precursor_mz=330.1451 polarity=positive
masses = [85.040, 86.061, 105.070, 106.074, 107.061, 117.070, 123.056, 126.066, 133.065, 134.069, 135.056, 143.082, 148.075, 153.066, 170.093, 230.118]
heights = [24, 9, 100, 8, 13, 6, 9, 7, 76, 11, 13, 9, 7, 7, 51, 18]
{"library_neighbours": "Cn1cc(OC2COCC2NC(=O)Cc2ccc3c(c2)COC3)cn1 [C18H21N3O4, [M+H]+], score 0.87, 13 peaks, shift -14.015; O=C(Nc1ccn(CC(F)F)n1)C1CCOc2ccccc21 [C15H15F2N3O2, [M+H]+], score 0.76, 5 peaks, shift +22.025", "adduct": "[M+H]+", "candidate_formulas": "C17H19N3O4 (+0.8 ppm), C11H28N3O2PS2 (+5.4 ppm), C11H24ClN3O6 (+7.5 ppm), C12H25F2N3OS2 (-8.8 ppm); 47 CHNOPSFCl formulas within 10 ppm", "formula": "C17H19N3O4", "precursor_ion": "C17H20N3O4+", "groups": "amide, benzene ring, pyrazole", "smiles": "c1c(CC(=O)NC2COCC2Oc2cn[nH]c2)ccc2c1COC2", "instrument": "Bruker timsTOF Pro 2", "collision_energy": "40 eV", "ccs": "170.9"}
